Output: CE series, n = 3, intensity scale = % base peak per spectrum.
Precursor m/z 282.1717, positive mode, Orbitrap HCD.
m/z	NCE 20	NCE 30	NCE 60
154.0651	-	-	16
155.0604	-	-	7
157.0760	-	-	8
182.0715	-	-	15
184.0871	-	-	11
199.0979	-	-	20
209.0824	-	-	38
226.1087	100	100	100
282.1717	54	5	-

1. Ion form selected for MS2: [M+H]+
2. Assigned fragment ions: 226.1087 C12H12N5+, 209.0824 C12H9N4+
3. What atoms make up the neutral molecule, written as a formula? C16H19N5
4. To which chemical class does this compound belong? Organoheterocyclic compounds > Azoles > Pyrazoles
5. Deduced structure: Cc1ccc(-c2nn(C(C)(C)C)c3ncnc(N)c23)cc1
